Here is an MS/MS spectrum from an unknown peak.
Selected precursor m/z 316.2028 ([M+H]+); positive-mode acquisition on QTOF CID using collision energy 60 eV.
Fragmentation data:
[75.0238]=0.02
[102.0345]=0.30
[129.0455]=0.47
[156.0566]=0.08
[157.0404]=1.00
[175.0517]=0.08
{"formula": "C18H25N3O2", "smiles": "CC(CC1CCCCC1)NC(=O)c1cccc2[nH]c(CO)nc12"}
